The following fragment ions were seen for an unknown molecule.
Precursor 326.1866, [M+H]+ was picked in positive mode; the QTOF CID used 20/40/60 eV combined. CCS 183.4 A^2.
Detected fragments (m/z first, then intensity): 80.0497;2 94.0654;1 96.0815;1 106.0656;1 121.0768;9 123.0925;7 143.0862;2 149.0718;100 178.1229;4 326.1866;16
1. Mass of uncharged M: 325.1790
2. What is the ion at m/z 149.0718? C8H9N2O+
3. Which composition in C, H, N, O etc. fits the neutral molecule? C19H23N3O2
4. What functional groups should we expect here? alcohol; urea; benzene ring; pyridine
5. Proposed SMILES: Cc1ccc(NC(=O)NCC2(c3ccccc3)CC(O)C2)c(C)n1
